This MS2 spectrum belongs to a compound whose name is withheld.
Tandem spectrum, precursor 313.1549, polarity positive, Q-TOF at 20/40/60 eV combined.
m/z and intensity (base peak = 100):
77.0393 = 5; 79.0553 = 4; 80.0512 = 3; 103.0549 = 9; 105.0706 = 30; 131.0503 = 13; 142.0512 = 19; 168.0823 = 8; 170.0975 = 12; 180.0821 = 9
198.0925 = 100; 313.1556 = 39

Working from [M+H]+: M = 313.1549 - 1.0073 = 312.1476 Da.
10 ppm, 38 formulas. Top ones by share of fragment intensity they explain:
C18H20N2O3 +0.7 ppm, 99%
C12H21N6O2P +4.0 ppm, 86%
C11H17FN8O2 +5.7 ppm, 91%
C16H17FN6 -7.2 ppm, 84%
C14H16N8O +9.3 ppm, 90%
Fragment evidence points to C18H20N2O3; deviation +0.7 ppm, 10 rings plus double bonds.
Formulas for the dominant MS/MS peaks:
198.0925 C13H12NO+, loss of C5H9NO2
180.0821 C13H10N+, loss of C5H11NO3
170.0975 C12H12N+, loss of C6H9NO3
168.0823 C12H10N+, loss of C6H11NO3
142.0512 C6H8NO3+, loss of C12H13N
105.0706 C8H9+, loss of C10H12N2O3
103.0549 C8H7+, loss of C10H14N2O3
79.0553 C6H7+, loss of C12H14N2O3
77.0393 C6H5+, loss of C12H16N2O3; phenyl
Structural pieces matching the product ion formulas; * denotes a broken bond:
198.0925 *C(=O)c1cccn1CCc1ccccc1
170.0975 *c1cccn1CCc1ccccc1
168.0823 *c1cccn1CCc1ccccc1
142.0512 *C(=O)N1CCC(C(=O)O)C1
Annotated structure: 1-[1-(2-phenylethyl)-1H-pyrrole-2-carbonyl]pyrrolidine-3-carboxylic acid (C18H20N2O3), O=C(O)C1CCN(C(=O)c2cccn2CCc2ccccc2)C1
